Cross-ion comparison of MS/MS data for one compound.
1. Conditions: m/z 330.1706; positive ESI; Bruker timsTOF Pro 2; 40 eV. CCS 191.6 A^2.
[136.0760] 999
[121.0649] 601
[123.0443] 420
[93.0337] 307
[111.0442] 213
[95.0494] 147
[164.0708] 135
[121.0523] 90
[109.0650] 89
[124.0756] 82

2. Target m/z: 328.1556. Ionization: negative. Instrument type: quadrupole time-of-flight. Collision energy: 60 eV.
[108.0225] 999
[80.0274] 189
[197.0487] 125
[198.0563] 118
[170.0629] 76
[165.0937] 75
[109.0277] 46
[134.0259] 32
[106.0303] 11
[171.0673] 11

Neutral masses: 329.1633 from 330.1706 as [M+H]+, 329.1629 from 328.1556 as [M-H]-.
1. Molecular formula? C19H23NO4
2. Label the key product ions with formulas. from the [M+H]+ precursor, 136.0760 C8H10NO+, 123.0443 C7H7O2+, 121.0649 C8H9O+, 111.0442 C6H7O2+, 93.0337 C6H5O+
3. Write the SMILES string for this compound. O=C(COc1cccc(OCC(C)C)c1)Nc1ccc(OC)cc1
